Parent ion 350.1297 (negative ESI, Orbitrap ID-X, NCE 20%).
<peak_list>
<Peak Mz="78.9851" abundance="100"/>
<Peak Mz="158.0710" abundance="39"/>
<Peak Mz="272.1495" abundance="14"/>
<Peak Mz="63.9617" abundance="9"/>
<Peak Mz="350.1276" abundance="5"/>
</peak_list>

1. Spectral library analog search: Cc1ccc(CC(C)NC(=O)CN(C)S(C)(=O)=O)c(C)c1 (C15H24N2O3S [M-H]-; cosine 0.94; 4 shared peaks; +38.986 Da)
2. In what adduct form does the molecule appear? [M-H]-
3. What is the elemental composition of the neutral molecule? C15H21N5O3S
4. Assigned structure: Cc1cc(-c2ccncc2)nn1CCNC(=O)CN(C)S(C)(=O)=O
